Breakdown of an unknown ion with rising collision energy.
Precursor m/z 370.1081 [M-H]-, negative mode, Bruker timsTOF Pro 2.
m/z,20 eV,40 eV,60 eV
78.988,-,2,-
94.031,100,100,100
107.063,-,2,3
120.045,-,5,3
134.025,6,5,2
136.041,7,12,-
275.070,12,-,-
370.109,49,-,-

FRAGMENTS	275.070 C10H15N2O5S-, 136.041 C7H6NO2-, 94.031 C5H4NO-
FORMULA	C15H21N3O6S
SMILES	CS(=O)(=O)N1CCC(N(CC(=O)O)C(=O)COc2cccnc2)CC1
